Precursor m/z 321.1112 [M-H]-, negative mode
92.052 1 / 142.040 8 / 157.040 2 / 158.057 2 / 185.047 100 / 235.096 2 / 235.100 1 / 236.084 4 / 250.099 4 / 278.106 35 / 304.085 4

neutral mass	322.1178
candidate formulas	C16H14N6O2 (+2.0 ppm), C15H19ClN4O2 (-3.7 ppm), C8H19ClN10S (-5.8 ppm), C11H14F4N6O (+6.1 ppm), C11H22F4N2S2 (+7.5 ppm); 62 CHNOPSFCl formulas within 10 ppm
formula	C16H14N6O2
neutral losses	CHNO (isocyanic acid) to 278.106
smiles	NC(=O)Nc1cccc(C(=O)Nc2cccc(-c3nnc[nH]3)c2)c1
instrument	Bruker timsTOF Pro 2
collision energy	40 eV
ccs	181.3
